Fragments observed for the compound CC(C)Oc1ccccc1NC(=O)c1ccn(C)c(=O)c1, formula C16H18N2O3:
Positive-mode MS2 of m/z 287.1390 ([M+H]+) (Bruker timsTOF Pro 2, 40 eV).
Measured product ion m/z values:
109.0523 | 100
136.0396 | 50
108.0447 | 38
80.0497 | 34
227.0820 | 30
215.0821 | 26
216.0893 | 19
126.0552 | 16
199.0868 | 13
245.0923 | 12
78.0338 | 7
188.0347 | 6
158.0603 | 3
67.0178 | 3
243.0771 | 2
120.0444 | 2
CCS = 171.9
